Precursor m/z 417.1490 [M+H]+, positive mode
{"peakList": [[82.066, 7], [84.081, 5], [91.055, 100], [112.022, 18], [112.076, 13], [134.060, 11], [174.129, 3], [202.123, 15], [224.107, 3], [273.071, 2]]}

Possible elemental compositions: C12H26FN6O5PS (+2.5 ppm), C21H24N2O5S (+2.7 ppm), C13H29ClN6O3S2 (-3.3 ppm), C11H26Cl2N10OS (+6.8 ppm); 193 CHNOPSFCl formulas within 10 ppm
Predicted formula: C21H24N2O5S
Ion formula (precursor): C21H25N2O5S+
Deduced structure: Cc1cc(NC(=O)C2CCN(S(=O)(=O)Cc3ccccc3)CC2)ccc1C(=O)O
Instrument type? Bruker timsTOF Pro 2
Which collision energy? 40 eV
Collision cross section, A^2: 196.9
